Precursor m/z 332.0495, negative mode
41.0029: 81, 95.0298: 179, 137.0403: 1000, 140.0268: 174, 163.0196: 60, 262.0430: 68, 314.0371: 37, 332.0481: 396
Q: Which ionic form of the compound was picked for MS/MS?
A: [M-H]-
Q: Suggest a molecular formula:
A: C17H13ClFNO3
Q: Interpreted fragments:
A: 163.0196 C9H4FO2-, 140.0268 C7H7ClN-, 137.0403 C8H6FO-, 95.0298 C6H4F-, 41.0029 C2HO-
Q: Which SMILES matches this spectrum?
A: Cc1ccc(Cl)cc1NC(=O)C(=O)C=C(O)c1ccc(F)cc1
Q: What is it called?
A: SEC inhibitor KL-2
Q: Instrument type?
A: Orbitrap ID-X
Q: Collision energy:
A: stepped or merged NCE 20/30/60
